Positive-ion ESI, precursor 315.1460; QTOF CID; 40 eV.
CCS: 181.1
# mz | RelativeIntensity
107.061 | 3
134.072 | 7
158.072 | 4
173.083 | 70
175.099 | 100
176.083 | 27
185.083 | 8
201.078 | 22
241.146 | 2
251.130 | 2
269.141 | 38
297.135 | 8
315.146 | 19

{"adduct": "[M+H]+", "neutral_mass": "314.1379", "precursor_ion": "C16H19N4O3+", "fragments": "269.141 C15H17N4O+; 201.078 C10H9N4O+; 185.083 C10H9N4+; 175.099 C9H11N4+; 173.083 C9H9N4+", "neutral_losses": "CH2O2 (formic acid (or H2O + CO)) to 269.141", "formula": "C16H18N4O3", "rdbe": "10", "groups": "carboxylic acid, amide, benzene ring", "smiles": "Cc1n[nH]c(-c2ccc(NC(=O)C3CCC(C(=O)O)C3)cc2)n1"}
